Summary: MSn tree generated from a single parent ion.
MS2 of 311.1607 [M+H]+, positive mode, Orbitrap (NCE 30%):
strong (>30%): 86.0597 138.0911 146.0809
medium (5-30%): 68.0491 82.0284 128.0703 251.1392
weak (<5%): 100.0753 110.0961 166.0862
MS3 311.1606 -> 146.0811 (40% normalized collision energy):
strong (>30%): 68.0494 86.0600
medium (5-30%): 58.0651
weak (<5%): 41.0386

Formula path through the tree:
C15H23N2O5+ -(C9H11NO2)-> C6H12NO3+
Formula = C15H22N2O5
Smiles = COC(=O)C1CC(O)CN1C(=O)C(c1cc(C)no1)C(C)C
